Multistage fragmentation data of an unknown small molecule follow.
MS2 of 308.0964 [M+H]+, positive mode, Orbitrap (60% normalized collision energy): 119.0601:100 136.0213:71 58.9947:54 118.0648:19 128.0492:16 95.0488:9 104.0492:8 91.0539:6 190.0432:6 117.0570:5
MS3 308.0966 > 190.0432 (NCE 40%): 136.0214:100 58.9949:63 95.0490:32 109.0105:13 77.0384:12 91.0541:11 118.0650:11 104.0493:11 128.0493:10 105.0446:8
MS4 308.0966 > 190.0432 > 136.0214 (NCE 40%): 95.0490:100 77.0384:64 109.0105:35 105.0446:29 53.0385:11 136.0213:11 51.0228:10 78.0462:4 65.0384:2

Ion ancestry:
C16H14N5S+ -(C7H6N2)-> C9H8N3S+ -(C2H2N2)-> C7H6NS+
Question: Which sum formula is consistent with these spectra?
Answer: C16H13N5S
Question: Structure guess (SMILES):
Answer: c1ccc(Nc2nnc(Cn3cnc4ccccc43)s2)cc1
Question: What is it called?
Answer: 5-(1H-benzimidazol-1-ylmethyl)-N-phenyl-1,3,4-thiadiazol-2-amine
